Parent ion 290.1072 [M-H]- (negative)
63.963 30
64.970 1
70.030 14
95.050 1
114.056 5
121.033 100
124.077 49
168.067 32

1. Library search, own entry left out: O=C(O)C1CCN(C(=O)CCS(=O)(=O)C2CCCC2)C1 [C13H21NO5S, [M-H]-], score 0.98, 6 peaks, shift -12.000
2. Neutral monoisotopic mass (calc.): 291.1140
3. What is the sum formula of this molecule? C12H21NO5S
4. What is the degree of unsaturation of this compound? 3
5. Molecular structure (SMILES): CC(C)CS(=O)(=O)CCC(=O)N1CCC(C(=O)O)C1
6. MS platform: Bruker timsTOF Pro 2
7. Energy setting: 40 eV
8. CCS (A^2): 164.1
